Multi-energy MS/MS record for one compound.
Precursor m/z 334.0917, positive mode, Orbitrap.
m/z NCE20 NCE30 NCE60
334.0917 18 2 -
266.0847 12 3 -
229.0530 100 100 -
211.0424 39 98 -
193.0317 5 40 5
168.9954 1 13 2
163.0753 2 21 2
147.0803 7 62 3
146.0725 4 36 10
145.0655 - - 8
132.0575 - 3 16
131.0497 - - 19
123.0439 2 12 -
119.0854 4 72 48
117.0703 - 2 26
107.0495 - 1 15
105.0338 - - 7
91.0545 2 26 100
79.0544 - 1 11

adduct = [M+H]+
fragments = 266.0847 C13H16NO3S+, 211.0424 C10H11O3S+, 193.0317 C10H9O2S+, 168.9954 C7H5O3S+, 147.0803 C10H11O+, 146.0725 C10H10O+, 132.0575 C9H8O+, 131.0497 C9H7O+
formula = C14H17F2NO4S
smiles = CC1(C)Cc2cccc(S(=O)(=O)N3CC(OC(F)F)C3)c2O1
